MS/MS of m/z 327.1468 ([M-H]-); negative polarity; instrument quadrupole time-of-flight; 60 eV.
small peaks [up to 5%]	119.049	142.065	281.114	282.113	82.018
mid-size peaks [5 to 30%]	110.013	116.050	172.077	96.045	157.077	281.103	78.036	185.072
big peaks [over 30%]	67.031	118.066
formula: C17H20N4O3
smiles: O=C(O)C1CCC(C(=O)NCc2ccc(Cn3cccn3)cc2)N1
